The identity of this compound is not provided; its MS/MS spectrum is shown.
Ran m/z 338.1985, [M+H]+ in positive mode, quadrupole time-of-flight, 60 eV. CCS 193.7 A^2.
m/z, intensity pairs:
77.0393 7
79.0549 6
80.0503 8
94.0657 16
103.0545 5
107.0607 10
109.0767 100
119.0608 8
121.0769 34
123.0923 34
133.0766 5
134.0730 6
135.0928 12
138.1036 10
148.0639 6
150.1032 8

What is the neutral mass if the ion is [M+H]+? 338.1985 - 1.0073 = 337.1912 Da.
Only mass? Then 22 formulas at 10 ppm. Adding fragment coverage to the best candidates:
C16H24FN5O2 -0.5 ppm, 100%
C17H28N3O2P -2.0 ppm, 100%
C18H28ClN3O -2.6 ppm, 100%
C19H23N5O +2.9 ppm, 100%
Tied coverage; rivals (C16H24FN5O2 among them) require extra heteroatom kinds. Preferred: C19H23N5O, +2.9 ppm, RDBE 11.
The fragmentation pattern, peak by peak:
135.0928 C8H11N2+, loss of C11H13N3O
123.0923 C7H11N2+, loss of C12H13N3O
121.0769 C7H9N2+, loss of C12H15N3O
109.0767 C6H9N2+, loss of C13H15N3O
94.0657 C6H8N+, loss of C13H16N4O
Structural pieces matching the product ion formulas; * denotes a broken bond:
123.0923 *CC(*)c1cnn(C)c1C
121.0769 *CC(*)c1cnn(C)c1C
109.0767 *C(*)c1cnn(C)c1C
Note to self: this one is CCc1ccc(-c2noc(C3CNCC3c3cnn(C)c3C)n2)cc1, C19H23N5O.
